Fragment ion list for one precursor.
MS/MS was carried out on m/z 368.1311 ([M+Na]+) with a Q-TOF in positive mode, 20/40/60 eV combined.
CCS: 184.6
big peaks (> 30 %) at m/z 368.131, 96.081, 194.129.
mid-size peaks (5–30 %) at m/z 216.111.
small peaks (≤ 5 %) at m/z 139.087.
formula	C14H18F3N5O2
smiles	CCc1nnc(CN2CCCCC2c2nnc(CC(F)(F)F)o2)o1
